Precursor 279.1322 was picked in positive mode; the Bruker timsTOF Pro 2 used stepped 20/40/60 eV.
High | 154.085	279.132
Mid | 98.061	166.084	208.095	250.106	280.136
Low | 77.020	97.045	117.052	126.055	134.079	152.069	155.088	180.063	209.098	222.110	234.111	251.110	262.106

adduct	[M+H]+
precursor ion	C12H18F3N2O2+
fragments	250.106 C11H15F3NO2+; 208.095 C9H13F3NO+; 166.084 C7H11F3N+; 154.085 C6H11F3N+; 98.061 C5H8NO+
formula	C12H17F3N2O2
smiles	O=C1CCC(C(=O)N2CCCC(C(F)(F)F)C2)CN1
